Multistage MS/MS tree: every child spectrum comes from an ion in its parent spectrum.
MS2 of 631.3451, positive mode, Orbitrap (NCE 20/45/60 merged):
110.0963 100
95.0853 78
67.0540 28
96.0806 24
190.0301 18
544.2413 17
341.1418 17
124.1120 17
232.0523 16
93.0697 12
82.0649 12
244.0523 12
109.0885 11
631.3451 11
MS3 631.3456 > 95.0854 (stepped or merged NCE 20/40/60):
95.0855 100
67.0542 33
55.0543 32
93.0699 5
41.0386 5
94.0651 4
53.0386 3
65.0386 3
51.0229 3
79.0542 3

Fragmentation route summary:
C32H48FN6O4S+ -(C25H37FN6O4S)-> C7H11+
1. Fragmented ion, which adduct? [M+H]+
2. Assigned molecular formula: C32H47FN6O4S
3. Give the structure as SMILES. CCN(C(=O)c1cc(F)ccc1Oc1cncnc1N1CC2(CCN(CC3CCC(NS(=O)(=O)CC)CC3)CC2)C1)C(C)C
